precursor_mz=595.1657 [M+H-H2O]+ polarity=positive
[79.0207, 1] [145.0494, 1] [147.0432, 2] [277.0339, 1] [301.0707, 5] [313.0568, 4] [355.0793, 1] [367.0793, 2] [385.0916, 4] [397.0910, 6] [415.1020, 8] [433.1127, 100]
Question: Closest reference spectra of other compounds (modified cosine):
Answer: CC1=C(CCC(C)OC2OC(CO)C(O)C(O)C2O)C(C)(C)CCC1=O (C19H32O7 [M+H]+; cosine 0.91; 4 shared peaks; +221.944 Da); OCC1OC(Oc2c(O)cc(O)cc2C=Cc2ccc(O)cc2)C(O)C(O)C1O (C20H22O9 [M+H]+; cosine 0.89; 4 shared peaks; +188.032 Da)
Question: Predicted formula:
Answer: C27H32O16
Question: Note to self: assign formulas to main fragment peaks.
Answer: 433.1127 C21H21O10+; 415.1020 C21H19O9+; 397.0910 C21H17O8+
Question: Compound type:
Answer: Carbohydrates and carbohydrate conjugates
Question: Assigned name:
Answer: Hydroxysafflor Yellow A
Question: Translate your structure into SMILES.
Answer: C1(CO)OC(C2(O)C(=O)C(=C(O)C=Cc3ccc(O)cc3)C(O)=C(C3OC(CO)C(O)C(O)C3O)C2=O)C(O)C(O)C1O
Question: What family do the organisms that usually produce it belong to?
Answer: Asteraceae
Question: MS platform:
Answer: Orbitrap ID-X
Question: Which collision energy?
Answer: NCE 15
